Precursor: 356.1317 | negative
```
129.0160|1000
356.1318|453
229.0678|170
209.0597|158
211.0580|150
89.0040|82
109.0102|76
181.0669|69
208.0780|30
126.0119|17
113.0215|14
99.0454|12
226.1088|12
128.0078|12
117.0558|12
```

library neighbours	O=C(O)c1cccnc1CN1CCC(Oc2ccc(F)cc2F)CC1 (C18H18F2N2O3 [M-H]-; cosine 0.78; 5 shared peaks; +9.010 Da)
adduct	[M-H]-
neutral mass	357.1388
candidate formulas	C15H24ClN5OS (-0.1 ppm), C17H21F2NO5 (+0.6 ppm), C14H26Cl2FN3O2 (+1.0 ppm), C10H22Cl2FN9 (+8.5 ppm), C13H25F2N3O2S2 (+9.4 ppm); 71 CHNOPSFCl formulas within 10 ppm
formula	C17H21F2NO5
smiles	CC(C)C(Oc1ccc(F)cc1F)C(=O)N1CCOC(CC(=O)O)C1
instrument	Bruker timsTOF Pro 2
collision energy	20/40/60 eV combined
ccs	180.1
